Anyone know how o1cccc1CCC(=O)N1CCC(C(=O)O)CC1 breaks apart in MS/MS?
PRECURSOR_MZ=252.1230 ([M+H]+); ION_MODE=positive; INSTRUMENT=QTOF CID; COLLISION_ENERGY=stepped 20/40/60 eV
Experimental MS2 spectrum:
{"masses": [67.0542,81.0336,84.0808,94.0655,95.0492,112.0758,130.0864,252.1234],
 "heights": [31,461,215,51,78,390,999,441],
 "label": ["C5H7+","C5H5O+","C5H10N+","C6H8N+","C6H7O+","C6H10NO+","C6H12NO2+","C13H18NO4+"]}
CCS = 155.3
